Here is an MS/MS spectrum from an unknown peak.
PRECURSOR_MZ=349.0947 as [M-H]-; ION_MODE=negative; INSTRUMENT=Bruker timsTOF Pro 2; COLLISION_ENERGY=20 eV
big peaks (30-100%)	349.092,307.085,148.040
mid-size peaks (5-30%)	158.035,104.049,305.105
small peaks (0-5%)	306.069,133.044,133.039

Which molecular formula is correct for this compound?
C18H14N4O4
Inferred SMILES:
Cc1nc(-c2cccc(NC(=O)c3cccc4c3oc(=O)n4C)c2)no1
